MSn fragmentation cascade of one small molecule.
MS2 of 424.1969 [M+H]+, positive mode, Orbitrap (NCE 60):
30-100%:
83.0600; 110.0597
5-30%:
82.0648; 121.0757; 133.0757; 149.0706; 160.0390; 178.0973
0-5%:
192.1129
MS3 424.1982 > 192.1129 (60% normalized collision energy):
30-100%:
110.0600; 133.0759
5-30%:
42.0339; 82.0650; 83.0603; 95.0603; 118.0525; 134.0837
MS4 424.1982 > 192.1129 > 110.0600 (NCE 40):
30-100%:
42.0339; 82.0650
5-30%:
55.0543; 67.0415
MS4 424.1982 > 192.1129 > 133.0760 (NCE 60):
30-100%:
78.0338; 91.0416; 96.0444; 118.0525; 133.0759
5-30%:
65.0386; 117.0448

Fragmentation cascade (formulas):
C22H26N5O4+ -(C12H12N2O3)-> C10H14N3O+ -(C4H6N2)-> C6H8NO+
C22H26N5O4+ -(C12H12N2O3)-> C10H14N3O+ -(C2H5NO)-> C8H9N2+
FORMULA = C22H25N5O4
SMILES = CN1C(=O)CC(CNC(=O)CCCN2C(=O)c3ccccc3C2=O)C1c1nccn1C
